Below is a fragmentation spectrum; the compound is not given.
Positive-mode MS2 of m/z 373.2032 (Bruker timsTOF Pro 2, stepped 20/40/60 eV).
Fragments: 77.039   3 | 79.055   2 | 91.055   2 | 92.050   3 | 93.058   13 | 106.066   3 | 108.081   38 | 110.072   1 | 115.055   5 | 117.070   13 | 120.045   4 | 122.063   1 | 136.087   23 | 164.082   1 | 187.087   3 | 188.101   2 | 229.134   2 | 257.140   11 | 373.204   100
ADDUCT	[M+H]+
FORMULA	C23H24N4O
SMILES	Cn1nnc2c1CC(C(=O)N(c1ccccc1)C1Cc3ccccc3C1)CC2
